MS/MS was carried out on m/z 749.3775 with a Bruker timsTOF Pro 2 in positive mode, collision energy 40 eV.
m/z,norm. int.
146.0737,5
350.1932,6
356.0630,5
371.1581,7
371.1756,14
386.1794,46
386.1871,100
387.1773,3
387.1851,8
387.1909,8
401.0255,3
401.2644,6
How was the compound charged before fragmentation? [2M+Na]+
Monoisotopic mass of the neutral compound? 363.1947
What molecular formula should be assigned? C22H25N3O2
Q: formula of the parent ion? C44H50N6NaO4+
Translate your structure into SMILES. CCN(CC)C(C(=O)Nc1cc(-c2ncco2)ccc1C)c1ccccc1
What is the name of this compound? 2-(diethylamino)-N-[2-methyl-5-(1,3-oxazol-2-yl)phenyl]-2-phenylacetamide
